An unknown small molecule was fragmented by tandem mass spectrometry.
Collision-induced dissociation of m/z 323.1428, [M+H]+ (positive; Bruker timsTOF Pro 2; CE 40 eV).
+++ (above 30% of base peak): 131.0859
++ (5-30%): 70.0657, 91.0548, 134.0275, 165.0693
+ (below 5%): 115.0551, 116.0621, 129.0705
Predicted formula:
C16H22N2O3S
SMILES:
CNS(=O)(=O)C1CCN(C(=O)Cc2ccc3c(c2)CCC3)C1
